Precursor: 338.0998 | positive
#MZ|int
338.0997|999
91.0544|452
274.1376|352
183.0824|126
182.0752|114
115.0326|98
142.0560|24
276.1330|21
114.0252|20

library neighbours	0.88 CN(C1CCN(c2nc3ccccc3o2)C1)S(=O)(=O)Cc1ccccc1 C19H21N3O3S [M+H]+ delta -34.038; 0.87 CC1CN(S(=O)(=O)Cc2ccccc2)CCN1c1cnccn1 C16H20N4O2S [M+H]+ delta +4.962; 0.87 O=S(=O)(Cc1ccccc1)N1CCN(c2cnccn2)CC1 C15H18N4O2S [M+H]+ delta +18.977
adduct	[M+H]+
candidate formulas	C13H13F2N7S (+1.2 ppm), C15H19N3O2S2 (+1.9 ppm), C10H19F3NO6P (+6.9 ppm); 82 CHNOPSFCl formulas within 10 ppm
formula	C15H19N3O2S2
fragments	182.0752 C8H12N3S+, 115.0326 C4H7N2S+, 91.0544 C7H7+
diagnostic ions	91.0544 = benzyl/tropylium
smiles	Cc1cnc(N2CCN(S(=O)(=O)Cc3ccccc3)CC2)s1
instrument	Bruker timsTOF Pro 2
collision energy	20 eV
ccs	172.4
